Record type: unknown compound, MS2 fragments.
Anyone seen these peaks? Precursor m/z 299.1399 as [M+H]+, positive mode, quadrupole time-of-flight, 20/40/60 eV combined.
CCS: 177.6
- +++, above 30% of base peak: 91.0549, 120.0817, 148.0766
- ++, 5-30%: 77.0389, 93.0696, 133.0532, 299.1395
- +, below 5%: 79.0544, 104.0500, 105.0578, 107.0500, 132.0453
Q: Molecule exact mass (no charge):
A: 298.1317
Q: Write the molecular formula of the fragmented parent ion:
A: C17H19N2O3+
Q: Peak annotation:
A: 148.0766 C9H10NO+, 120.0817 C8H10N+, 93.0696 C7H9+, 91.0549 C7H7+, 77.0389 C6H5+
Q: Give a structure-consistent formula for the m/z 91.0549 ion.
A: C7H7+
Q: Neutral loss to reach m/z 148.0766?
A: C8H9NO2
Q: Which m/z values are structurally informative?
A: 77.0389 = phenyl
Q: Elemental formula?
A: C17H18N2O3
Q: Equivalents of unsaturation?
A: 10
Q: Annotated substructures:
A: amide; carbamate; benzene ring
Q: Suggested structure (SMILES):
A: CC(=O)Nc1ccc(OC(=O)N(C)c2ccc(C)cc2)cc1
